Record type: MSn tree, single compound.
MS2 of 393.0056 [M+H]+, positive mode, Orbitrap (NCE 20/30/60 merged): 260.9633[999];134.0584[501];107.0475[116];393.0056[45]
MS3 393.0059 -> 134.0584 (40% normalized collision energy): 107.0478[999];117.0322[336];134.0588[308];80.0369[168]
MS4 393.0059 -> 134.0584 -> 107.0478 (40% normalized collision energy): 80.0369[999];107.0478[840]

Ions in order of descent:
C11H14IN4O4+ -(C5H8IO4)-> C6H6N4+ -(CHN)-> C5H5N3+
Formula: C11H13IN4O4. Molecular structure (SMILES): Nc1ncnc2c1c(I)cn2C1OC(CO)C(O)C1O. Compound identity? 5-Iodotubercidin.
